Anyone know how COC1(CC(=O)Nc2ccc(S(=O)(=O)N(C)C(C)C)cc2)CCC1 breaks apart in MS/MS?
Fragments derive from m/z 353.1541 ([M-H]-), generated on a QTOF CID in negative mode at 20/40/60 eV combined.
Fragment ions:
91.0436   0.08
93.0351   0.08
107.0386   0.03
118.0306   0.20
155.0043   0.06
185.0855   0.07
189.0799   0.04
217.1112   0.66
227.0861   0.06
233.1057   0.05
325.1250   0.03
353.1545   1.00
Ion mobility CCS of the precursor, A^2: 190.3
